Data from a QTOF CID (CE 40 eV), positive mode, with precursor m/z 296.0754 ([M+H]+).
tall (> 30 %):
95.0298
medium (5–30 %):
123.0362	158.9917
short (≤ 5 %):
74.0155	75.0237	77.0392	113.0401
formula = C14H14FNO3S
smiles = O=S(=O)(NCCOc1ccccc1)c1cccc(F)c1
name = 3-fluoro-N-(2-phenoxyethyl)benzene-1-sulfonamide
